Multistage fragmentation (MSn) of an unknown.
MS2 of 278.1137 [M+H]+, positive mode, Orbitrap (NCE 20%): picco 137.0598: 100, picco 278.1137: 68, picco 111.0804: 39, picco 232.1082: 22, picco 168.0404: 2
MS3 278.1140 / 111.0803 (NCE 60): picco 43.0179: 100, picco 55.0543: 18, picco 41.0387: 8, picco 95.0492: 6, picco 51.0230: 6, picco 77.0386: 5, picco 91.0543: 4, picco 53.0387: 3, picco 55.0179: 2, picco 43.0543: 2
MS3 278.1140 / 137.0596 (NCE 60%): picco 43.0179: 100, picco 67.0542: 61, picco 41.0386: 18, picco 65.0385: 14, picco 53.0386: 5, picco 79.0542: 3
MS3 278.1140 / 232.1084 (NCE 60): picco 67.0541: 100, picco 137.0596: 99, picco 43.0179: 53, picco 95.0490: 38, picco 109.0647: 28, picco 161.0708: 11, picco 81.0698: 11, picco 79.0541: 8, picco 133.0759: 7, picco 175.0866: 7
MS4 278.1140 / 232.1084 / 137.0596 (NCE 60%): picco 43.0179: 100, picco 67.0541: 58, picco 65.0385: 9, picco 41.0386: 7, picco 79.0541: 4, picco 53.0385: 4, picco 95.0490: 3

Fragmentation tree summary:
C13H16N3O4+, minus C6H5N3O3 gives C7H11O+
C13H16N3O4+, minus C5H7N3O2 gives C8H9O2+
C13H16N3O4+, minus CH2O2 gives C12H14N3O2+, minus C4H5N3 gives C8H9O2+
1. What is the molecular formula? C13H15N3O4
2. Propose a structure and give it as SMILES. Cc1oc(C)c(C(=O)Nc2cnn(CC(=O)O)c2)c1C
